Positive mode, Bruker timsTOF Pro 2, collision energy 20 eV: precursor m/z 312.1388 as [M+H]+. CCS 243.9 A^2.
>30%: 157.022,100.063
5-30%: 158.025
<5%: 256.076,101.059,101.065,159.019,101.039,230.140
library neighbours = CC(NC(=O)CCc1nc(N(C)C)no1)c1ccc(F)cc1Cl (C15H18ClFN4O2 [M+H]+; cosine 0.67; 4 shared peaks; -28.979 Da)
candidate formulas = C14H19ClFN5 (+0.7 ppm), C13H26ClNO3S (-2.1 ppm), C10H20F2N5O2P (-2.4 ppm), C11H25N3O3S2 (-7.1 ppm), C13H20F3NO4 (-9.4 ppm); 34 CHNOPSFCl formulas within 10 ppm
formula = C14H19ClFN5
fragments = 256.076 C10H12ClFN5+; 157.022 C8H7ClF+; 100.063 C2H6N5+
neutral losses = C4H8 (butene) to 256.076
smiles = CC(NCc1nnnn1C(C)(C)C)c1ccc(F)cc1Cl
name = [(1-tert-butyl-1H-1,2,3,4-tetrazol-5-yl)methyl][(1S)-1-(2-chloro-4-fluorophenyl)ethyl]amine
